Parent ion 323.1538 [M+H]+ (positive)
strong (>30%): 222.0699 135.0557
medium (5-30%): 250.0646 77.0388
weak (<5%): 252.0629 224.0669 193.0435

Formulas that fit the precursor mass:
C15H22N4O2S (+0.5 ppm), C8H22F3N6O2P (-8.9 ppm), C9H22ClF3N6O (-9.5 ppm); 38 CHNOPSFCl formulas within 10 ppm
Predicted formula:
C15H22N4O2S
Give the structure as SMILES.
CC(C)(C)NC(=O)C1CSCN1C(=O)c1cc(C2CC2)[nH]n1
MS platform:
Bruker timsTOF Pro 2
Which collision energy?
20/40/60 eV combined
Collision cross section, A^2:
180.1
